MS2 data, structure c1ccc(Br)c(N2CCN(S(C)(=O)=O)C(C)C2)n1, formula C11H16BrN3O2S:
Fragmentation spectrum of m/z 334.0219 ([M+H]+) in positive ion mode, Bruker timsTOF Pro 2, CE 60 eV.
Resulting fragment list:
abundant | 119.0616 [C7H7N2+] / 155.9453 [C5H3BrN+] / 157.9602 [C5H5BrN+] / 172.9717 [C5H6BrN2+] / 196.9714 [C7H6BrN2+] / 198.9865 [C7H8BrN2+]
less abundant | 82.0656 [C5H8N+] / 94.0537 [C5H6N2+]
Collision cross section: 156.1
